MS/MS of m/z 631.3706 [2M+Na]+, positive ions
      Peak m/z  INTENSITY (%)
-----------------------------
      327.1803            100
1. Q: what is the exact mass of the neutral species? 304.1899
2. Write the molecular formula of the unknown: C16H24N4O2
3. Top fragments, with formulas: 327.1803 C16H24N4NaO2+
4. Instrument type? Bruker timsTOF Pro 2
5. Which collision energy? 40 eV
6. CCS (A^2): 258.9
